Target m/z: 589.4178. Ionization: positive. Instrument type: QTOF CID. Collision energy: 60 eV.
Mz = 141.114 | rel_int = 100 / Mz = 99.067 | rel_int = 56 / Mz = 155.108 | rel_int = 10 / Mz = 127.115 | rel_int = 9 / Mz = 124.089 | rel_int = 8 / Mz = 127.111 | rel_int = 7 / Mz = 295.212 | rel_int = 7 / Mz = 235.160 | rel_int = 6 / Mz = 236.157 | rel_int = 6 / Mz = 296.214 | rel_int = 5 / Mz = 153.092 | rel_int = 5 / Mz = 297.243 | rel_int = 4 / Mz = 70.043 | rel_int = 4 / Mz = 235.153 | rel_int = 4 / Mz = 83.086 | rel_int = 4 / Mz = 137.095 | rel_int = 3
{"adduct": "[2M+H]+", "formula": "C15H26N4O2", "fragments": "155.108 C9H15O2+, 141.114 C6H13N4+, 99.067 C3H7N4+", "smiles": "CC(C)C1OCCCC1C(=O)NCc1nncn1C(C)C"}
